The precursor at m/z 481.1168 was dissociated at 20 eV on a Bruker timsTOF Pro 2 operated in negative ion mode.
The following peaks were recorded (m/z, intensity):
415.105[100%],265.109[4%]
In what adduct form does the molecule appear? [M+HCOO]-. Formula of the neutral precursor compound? C20H19F3N4O2S. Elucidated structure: CN(Cc1nccn1CC(F)(F)F)C(=O)c1ccc(CNC(=O)c2cccs2)cc1.
